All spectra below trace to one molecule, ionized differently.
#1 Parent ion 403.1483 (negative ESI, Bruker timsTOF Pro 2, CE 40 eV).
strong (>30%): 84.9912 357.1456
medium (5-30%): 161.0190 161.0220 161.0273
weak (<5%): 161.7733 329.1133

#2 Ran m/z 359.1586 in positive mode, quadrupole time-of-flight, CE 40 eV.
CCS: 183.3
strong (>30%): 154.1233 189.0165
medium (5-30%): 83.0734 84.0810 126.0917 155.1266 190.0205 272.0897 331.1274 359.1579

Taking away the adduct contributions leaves 358.1501 from 403.1483 as [M+HCOO]-; 358.1513 from 359.1586 as [M+H]+.
Formula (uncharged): C17H21F3N2O3. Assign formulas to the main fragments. from the [M+HCOO]- precursor, 357.1456 C17H20F3N2O3-; 161.0220 C7H4F3O-; 84.9912 CF3O-. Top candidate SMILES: O=C(NC1CCN(C2CCOC2)CC1)c1ccc(OC(F)(F)F)cc1.
